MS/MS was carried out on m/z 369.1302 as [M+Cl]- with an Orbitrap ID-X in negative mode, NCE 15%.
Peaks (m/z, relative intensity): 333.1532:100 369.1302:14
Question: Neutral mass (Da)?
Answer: 334.1605
Question: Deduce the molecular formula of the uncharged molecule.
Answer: C17H20F2N4O
Question: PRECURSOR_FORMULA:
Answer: C17H20ClF2N4O-
Question: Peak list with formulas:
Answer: 333.1532 C17H19F2N4O-
Question: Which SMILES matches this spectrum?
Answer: CC(C(=O)Nc1ccc(F)c(F)c1)N1CCCC(n2cccn2)C1
